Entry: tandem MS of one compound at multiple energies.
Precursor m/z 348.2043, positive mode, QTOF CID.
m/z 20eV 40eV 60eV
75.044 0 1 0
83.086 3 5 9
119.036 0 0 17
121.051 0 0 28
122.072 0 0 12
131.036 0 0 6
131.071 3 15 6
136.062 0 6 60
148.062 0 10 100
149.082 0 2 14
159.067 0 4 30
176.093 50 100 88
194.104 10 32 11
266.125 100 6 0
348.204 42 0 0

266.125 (C11H16N5O3+) dominates at low energy and 148.062 (C6H6N5+) at high energy.
ADDUCT: [M+H]+
FRAGMENTS: 266.125 C11H16N5O3+, 194.104 C8H12N5O+, 176.093 C8H10N5+, 159.067 C8H7N4+, 149.082 C7H9N4+, 148.062 C6H6N5+, 136.062 C5H6N5+, 131.071 C6H11O3+
FORMULA: C17H25N5O3
SMILES: CC(OC1CCCCC1)C(=O)OCCCn1cnc2c(N)ncnc21
